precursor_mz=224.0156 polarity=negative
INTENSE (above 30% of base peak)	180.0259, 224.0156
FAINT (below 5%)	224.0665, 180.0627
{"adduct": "[M-H]-", "formula": "C10H5F2NO3", "precursor_ion": "C10H4F2NO3-", "fragments": "180.0259 C9H4F2NO-", "neutral_losses": "CO2 (carbon dioxide) to 180.0259", "smiles": "O=C(O)c1c[nH]c2cc(F)c(F)cc2c1=O", "name": "6,7-difluoro-4-oxo-1,4-dihydroquinoline-3-carboxylic acid", "instrument": "Orbitrap ID-X", "collision_energy": "20% (normalized)"}
